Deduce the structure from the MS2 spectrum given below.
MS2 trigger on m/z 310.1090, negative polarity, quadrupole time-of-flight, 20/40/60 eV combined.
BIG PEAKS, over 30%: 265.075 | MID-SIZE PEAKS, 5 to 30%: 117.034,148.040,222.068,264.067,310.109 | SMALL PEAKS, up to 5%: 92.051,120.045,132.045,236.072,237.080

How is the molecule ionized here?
[M-H]-
Composition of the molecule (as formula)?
C18H17NO4
Proposed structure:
Cc1cc(NC(=O)c2coc3ccccc23)ccc1OCCO
